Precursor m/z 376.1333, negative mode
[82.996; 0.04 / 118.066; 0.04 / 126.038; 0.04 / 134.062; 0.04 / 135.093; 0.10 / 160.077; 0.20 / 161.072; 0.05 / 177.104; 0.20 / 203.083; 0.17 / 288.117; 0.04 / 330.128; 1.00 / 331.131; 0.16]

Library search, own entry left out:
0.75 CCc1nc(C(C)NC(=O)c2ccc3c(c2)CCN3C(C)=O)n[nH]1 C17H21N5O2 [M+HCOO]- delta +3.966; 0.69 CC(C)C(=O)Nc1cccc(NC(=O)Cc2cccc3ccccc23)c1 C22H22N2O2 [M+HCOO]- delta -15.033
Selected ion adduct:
[M+HCOO]-
Candidate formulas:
C17H21N3O2S (-1.1 ppm), C10H24ClFN5O2P (+3.3 ppm), C12H24F3N3S2 (-3.9 ppm), C10H26N3O5PS (+6.1 ppm), C12H27ClFN3S2 (+9.7 ppm); 53 CHNOPSFCl formulas within 10 ppm
Which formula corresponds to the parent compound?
C17H21N3O2S
Name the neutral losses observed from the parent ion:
CH2O2 (formic acid from the adduct) to 330.128
Annotation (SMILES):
CC(=O)Nc1cccc(C(C)NC(=O)NC(C)c2cccs2)c1
What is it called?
N-{3-[1-({[1-(thiophen-2-yl)ethyl]carbamoyl}amino)ethyl]phenyl}acetamide
Which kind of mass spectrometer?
Bruker timsTOF Pro 2
Energy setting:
20/40/60 eV combined
Collision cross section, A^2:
192.8
